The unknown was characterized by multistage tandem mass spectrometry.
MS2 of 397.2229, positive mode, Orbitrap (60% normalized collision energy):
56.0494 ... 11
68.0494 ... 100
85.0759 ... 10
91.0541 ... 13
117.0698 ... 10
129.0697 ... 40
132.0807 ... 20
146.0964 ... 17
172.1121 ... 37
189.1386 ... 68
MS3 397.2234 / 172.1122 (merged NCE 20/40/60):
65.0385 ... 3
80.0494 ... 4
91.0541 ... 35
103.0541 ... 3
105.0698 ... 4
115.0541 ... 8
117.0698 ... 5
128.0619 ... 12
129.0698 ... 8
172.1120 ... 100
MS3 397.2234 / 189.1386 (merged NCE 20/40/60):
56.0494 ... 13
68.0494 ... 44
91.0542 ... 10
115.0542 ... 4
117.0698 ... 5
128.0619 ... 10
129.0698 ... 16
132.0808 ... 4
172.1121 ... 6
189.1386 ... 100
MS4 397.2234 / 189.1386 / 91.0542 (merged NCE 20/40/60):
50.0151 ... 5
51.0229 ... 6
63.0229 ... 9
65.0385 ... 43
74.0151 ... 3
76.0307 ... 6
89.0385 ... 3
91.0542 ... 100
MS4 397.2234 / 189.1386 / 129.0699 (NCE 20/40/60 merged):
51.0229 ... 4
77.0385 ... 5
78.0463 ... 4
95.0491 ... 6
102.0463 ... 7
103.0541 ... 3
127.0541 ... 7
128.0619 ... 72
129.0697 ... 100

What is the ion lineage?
C22H29N4O3+, minus C10H15N3O3 gives C12H14N+
C22H29N4O3+, minus C10H12N2O3 gives C12H17N2+, minus C5H10N2 gives C7H7+
C22H29N4O3+, minus C10H12N2O3 gives C12H17N2+, minus C2H8N2 gives C10H9+
ADDUCT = [M+H]+
FORMULA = C22H28N4O3
SMILES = CC(C(=O)N1CCN(C(=O)c2ccco2)CC1)N1CC(N)C(c2ccccc2)C1
